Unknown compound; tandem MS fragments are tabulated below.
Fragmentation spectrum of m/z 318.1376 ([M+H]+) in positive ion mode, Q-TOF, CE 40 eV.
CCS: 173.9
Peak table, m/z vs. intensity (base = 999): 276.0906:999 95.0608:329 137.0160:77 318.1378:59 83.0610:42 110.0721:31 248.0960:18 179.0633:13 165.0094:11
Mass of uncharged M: 317.1295
Formula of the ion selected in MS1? C17H21ClN3O+
Which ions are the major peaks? 276.0906 C14H15ClN3O+, 137.0160 C8H6Cl+, 95.0608 C5H7N2+
Composition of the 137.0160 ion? C8H6Cl+
Mass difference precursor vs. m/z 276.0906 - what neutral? C3H6
Proposed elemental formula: C17H20ClN3O
Rings/DBs: 9
Substructure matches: amide, benzene ring, imidazole, aryl chloride
Substance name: 1-(3-chlorophenyl)-3-methyl-N-[(1-methyl-1H-imidazol-5-yl)methyl]cyclobutane-1-carboxamide
Proposed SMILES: CC1CC(C(=O)NCc2cncn2C)(c2cccc(Cl)c2)C1
